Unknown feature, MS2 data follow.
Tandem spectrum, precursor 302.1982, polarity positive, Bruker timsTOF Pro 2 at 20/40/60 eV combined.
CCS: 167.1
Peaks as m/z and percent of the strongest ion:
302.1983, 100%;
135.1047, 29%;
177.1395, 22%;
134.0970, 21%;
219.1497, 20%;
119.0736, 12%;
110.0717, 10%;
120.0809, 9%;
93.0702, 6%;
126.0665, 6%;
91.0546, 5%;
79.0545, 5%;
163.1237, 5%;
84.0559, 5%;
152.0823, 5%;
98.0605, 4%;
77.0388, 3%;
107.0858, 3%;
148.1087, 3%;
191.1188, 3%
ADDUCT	[M+H]+
NEUTRAL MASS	301.1903
PRECURSOR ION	C16H24N5O+
FORMULA	C16H23N5O
RDBE	8
SMILES	CC(C)c1cccc(CN2CCOC(c3nncn3C)C2)n1
